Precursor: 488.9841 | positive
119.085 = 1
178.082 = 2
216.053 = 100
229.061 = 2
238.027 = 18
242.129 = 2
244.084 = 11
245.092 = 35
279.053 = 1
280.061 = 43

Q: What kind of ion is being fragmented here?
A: [M+H]+
Q: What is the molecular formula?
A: C19H15Cl3N2O5S
Q: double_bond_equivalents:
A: 12
Q: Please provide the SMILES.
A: O=C(O)c1cc2c(Cl)c(N3CCN(S(=O)(=O)c4c(Cl)cccc4Cl)CC3)ccc2o1
Q: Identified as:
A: Vonafexor
Q: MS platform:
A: Orbitrap ID-X
Q: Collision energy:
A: NCE 30%
